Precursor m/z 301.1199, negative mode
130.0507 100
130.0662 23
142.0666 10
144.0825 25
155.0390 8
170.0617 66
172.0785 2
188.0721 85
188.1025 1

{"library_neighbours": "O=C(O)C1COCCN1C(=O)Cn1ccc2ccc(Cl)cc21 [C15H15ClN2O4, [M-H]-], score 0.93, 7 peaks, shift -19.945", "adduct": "[M-H]-", "formula": "C16H18N2O4", "precursor_ion": "C16H17N2O4-", "fragments": "170.0617 C11H8NO-, 155.0390 C10H5NO-, 144.0825 C10H10N-, 142.0666 C10H8N-, 130.0662 C9H8N-, 130.0507 C5H8NO3-", "smiles": "Cc1cn(CC(=O)N2CCOCC2C(=O)O)c2ccccc12", "name": "4-[2-(3-methyl-1H-indol-1-yl)acetyl]morpholine-3-carboxylic acid", "instrument": "Bruker timsTOF Pro 2", "collision_energy": "40 eV", "ccs": "175.2"}
